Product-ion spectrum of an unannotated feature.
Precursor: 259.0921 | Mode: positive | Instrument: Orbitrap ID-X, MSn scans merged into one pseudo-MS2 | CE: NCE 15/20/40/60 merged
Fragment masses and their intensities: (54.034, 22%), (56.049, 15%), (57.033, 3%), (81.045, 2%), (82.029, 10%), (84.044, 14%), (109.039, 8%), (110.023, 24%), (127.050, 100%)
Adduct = [M+H]+
Formula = C10H14N2O6
Np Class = Carbohydrates / Nucleosides
Name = 5-Methyluridine
Smiles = Cc1cn(C2OC(CO)C(O)C2O)c(=O)[nH]c1=O
